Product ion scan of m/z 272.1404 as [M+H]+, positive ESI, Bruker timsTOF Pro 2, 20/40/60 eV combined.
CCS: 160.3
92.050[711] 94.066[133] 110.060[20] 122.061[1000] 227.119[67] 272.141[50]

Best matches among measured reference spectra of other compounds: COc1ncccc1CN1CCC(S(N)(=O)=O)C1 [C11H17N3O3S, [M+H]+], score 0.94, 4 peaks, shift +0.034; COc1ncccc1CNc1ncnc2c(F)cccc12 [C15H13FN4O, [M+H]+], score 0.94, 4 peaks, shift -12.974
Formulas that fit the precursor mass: C15H17N3O2 (+3.9 ppm), C10H23FNO4P (-6.5 ppm), C10H17F4N3O (+8.7 ppm); 19 CHNOPSFCl formulas within 10 ppm
State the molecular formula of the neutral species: C15H17N3O2
Key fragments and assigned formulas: 227.119 C14H15N2O+, 122.061 C7H8NO+, 94.066 C6H8N+, 92.050 C6H6N+
Structural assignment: COc1ncccc1CNC(C(N)=O)c1ccccc1
